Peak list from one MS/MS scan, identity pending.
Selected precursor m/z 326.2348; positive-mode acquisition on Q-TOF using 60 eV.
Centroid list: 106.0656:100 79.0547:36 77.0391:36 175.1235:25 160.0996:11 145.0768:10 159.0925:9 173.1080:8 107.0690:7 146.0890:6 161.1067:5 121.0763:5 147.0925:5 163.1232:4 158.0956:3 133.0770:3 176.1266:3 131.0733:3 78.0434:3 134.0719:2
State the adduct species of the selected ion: [M+H]+. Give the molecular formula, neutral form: C19H27N5. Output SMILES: Cc1ccc(CNc2nccc(C(C)(C)C)n2)c(N2CCCC2)n1.
